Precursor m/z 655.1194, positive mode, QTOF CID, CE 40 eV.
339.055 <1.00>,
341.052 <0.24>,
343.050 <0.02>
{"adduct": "[2M+Na]+", "formula": "C13H17ClN2O3S"}
